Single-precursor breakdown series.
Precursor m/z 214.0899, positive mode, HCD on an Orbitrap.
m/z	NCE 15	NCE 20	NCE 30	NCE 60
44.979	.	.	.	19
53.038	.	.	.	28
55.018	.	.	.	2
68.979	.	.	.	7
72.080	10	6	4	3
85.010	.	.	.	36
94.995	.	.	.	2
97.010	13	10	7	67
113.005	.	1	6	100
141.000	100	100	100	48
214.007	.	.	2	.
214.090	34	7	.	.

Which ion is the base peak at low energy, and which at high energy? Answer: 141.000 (C6H5O2S+) and 113.005 (C5H5OS+), respectively.
{"adduct": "[M+H]+", "fragments": "141.000 C6H5O2S+, 113.005 C5H5OS+, 97.010 C5H5S+, 85.010 C4H5S+, 72.080 C4H10N+, 53.038 C4H5+", "formula": "C10H15NO2S", "smiles": "CCN(CC)Cc1ccc(C(=O)O)s1", "name": "5-[(diethylamino)methyl]thiophene-2-carboxylic acid"}
